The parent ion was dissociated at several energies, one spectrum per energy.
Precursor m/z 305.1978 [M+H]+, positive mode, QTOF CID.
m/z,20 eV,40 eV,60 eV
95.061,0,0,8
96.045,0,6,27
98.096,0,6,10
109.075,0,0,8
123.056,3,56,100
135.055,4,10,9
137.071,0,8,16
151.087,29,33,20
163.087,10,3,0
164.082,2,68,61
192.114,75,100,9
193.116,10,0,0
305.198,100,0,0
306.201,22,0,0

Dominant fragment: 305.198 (C16H25N4O2+) at low energy, 123.056 (C6H7N2O+) at high energy.
Fragments	192.114 C10H14N3O+, 164.082 C8H10N3O+, 163.087 C9H11N2O+, 151.087 C8H11N2O+, 137.071 C7H9N2O+, 123.056 C6H7N2O+, 98.096 C6H12N+, 96.045 C5H6NO+
Formula	C16H24N4O2
Smiles	CCOc1ncnc2c1CN(CC(=O)NC1CCCC1)CC2
